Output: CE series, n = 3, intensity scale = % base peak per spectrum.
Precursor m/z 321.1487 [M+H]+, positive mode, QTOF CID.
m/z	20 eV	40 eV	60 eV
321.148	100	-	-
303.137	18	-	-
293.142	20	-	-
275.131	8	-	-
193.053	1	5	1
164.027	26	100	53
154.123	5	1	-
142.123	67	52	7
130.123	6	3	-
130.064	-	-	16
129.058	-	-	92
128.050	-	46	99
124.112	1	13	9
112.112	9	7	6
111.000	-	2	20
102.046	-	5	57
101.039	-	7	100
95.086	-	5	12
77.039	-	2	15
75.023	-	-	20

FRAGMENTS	303.137 C16H20ClN4+; 142.123 C8H16NO+; 124.112 C8H14N+; 111.000 C6H4Cl+; 95.086 C7H11+; 77.039 C6H5+; 75.023 C6H3+
FORMULA	C16H21ClN4O
SMILES	CCC1(CO)CCCN1Cc1cn(-c2ccc(Cl)cc2)nn1
NAME	(1-{[1-(4-chlorophenyl)-1H-1,2,3-triazol-4-yl]methyl}-2-ethylpyrrolidin-2-yl)methanol
